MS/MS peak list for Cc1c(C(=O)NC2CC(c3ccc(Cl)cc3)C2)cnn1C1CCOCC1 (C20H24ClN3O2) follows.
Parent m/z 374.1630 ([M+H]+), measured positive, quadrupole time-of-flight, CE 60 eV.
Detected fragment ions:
# Tall (> 30 %)
109.041, 115.055 [C9H7+], 125.016 [C7H6Cl+], 128.063 [C10H8+], 129.071 [C10H9+], 130.078 [C10H10+]
# Medium (5–30 %)
83.061 [C4H7N2+], 121.040 [C6H5N2O+], 127.055 [C10H7+], 165.047 [C10H10Cl+]
# Short (≤ 5 %)
67.055 [C5H7+], 89.040 [C7H5+], 137.017 [C8H6Cl+], 150.023 [C9H7Cl+], 152.082 [C7H10N3O+]
Ion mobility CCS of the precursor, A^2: 205.5
